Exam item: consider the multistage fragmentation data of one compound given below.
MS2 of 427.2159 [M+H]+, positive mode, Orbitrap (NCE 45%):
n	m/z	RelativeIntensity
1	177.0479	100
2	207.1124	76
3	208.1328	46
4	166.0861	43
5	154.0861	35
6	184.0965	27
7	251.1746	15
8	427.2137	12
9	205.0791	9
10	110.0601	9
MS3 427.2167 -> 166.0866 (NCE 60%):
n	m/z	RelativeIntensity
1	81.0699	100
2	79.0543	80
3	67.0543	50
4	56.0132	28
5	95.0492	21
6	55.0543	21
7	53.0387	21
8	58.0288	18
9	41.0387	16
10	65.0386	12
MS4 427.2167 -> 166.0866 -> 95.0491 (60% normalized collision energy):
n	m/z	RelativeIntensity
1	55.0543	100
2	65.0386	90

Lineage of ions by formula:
C23H31N4O2S+ -(C14H19N3S)-> C9H12NO2+ -(C3H5NO)-> C6H7O+
Formula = C23H30N4O2S
Class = Piperazines
Smiles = O=C1C2CCCCC2C(=O)N1CCCCN1CCN(c2nsc3ccccc23)CC1
Name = Perospirone
